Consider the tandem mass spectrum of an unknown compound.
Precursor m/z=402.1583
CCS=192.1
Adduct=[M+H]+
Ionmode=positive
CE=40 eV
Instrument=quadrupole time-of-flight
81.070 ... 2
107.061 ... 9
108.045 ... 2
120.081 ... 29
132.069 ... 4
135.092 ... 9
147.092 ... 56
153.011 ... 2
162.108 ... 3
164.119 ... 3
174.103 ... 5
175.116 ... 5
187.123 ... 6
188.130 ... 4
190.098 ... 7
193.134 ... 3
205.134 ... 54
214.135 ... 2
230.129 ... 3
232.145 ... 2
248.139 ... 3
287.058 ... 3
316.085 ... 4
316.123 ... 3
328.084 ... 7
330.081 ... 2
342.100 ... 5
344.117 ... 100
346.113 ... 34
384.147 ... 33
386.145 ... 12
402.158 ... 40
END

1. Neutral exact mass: 401.1506
2. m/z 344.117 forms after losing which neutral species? C3H6O
3. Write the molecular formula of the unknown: C21H24ClN3O3
4. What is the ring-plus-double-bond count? 11
5. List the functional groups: amide; aniline nitrogen; benzene ring; pyridine; morpholine; aryl chloride
6. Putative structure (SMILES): CC1CN(c2ccc(CNC(=O)C3Cc4cc(Cl)ccc4O3)cn2)CC(C)O1
